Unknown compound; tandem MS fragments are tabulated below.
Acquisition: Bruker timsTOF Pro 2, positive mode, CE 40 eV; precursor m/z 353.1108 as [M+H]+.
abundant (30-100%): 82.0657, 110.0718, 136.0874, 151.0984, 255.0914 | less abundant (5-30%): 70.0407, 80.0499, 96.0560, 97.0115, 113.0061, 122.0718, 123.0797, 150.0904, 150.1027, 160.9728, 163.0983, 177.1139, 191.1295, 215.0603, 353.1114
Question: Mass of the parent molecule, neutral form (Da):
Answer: 352.1028
Question: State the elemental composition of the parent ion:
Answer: C15H21N4O2S2+
Question: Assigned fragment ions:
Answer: 255.0914 C10H15N4O2S+, 151.0984 C7H11N4+, 136.0874 C7H10N3+, 110.0718 C5H8N3+, 82.0657 C5H8N+
Question: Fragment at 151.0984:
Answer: C7H11N4+
Question: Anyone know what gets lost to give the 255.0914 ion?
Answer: C5H6S
Question: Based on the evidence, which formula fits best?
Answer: C15H20N4O2S2
Question: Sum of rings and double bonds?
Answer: 8
Question: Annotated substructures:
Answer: sulfonamide; piperidine; thiophene
Question: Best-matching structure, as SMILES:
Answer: c1(C2CCN(S(=O)(=O)c3cc(C)cs3)CC2)nncn1C1CC1
Question: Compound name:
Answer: 4-(4-cyclopropyl-4H-1,2,4-triazol-3-yl)-1-[(4-methylthiophen-2-yl)sulfonyl]piperidine
